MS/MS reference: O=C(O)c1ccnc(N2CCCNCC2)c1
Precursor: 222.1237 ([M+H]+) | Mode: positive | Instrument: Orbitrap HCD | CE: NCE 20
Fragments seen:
[58.0651,298] <C3H8N+>
[151.0504,42] <C7H7N2O2+>
[165.0661,576] <C8H9N2O2+>
[167.0817,20] <C8H11N2O2+>
[179.0818,798] <C9H11N2O2+>
[222.1241,1000] <C11H16N3O2+>
